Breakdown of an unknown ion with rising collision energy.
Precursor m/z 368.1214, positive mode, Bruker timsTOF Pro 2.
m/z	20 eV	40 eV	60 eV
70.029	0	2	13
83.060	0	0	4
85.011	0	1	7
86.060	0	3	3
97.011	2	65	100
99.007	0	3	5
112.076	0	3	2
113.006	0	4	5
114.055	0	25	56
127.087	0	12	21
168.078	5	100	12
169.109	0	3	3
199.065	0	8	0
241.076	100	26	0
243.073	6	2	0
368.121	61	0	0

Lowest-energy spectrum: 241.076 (C9H13N4O2S+) on top. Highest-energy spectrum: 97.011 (C5H5S+) on top.
adduct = [M+H]+
formula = C15H21N5O2S2
smiles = CN(Cc1ccsc1)C(=O)CSc1nnc(N2CCOCC2)n1C
